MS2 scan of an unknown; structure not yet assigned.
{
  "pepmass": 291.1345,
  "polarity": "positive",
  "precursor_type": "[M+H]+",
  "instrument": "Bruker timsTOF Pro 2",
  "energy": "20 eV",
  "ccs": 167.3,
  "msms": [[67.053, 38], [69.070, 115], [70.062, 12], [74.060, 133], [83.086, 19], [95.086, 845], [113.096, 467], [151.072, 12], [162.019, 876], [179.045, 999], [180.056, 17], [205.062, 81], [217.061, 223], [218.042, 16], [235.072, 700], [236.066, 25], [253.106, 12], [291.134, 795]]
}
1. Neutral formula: C15H18N2O4
2. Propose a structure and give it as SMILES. CC1(C)CC(NC(=O)c2cccc3oc(=O)[nH]c23)CCO1
